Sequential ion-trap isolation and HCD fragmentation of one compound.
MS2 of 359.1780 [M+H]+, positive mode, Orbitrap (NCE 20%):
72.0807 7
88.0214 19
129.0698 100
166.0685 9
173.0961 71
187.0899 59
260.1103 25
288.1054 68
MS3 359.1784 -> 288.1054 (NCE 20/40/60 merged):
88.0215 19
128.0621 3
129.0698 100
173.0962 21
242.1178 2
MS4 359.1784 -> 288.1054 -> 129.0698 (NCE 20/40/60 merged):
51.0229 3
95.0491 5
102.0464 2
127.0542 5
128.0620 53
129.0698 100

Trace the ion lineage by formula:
C20H27N2O2S+ -(C4H9N)-> C16H18NO2S+ -(C6H9NO2S)-> C10H9+
Which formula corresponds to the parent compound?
C20H26N2O2S
Write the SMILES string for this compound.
C(=O)(CC1CCc2ccccc2C1)N1CSCC1C(=O)N1CCCC1
